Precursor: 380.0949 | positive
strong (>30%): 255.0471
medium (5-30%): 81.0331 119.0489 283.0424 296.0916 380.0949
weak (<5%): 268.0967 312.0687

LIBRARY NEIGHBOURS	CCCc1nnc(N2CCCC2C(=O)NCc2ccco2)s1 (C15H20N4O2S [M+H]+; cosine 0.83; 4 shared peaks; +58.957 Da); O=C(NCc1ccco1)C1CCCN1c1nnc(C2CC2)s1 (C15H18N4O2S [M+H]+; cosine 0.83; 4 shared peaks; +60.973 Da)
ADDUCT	[M+H]+
FORMULA	C21H17NO4S
FRAGMENTS	296.0916 C17H14NO4+; 283.0424 C16H11O3S+; 255.0471 C15H11O2S+; 119.0489 C8H7O+; 81.0331 C5H5O+
SMILES	Cc1ccc(C(O)=C2C(=O)C(=O)N(Cc3ccco3)C2c2cccs2)cc1
INSTRUMENT	Orbitrap ID-X
COLLISION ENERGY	NCE 15
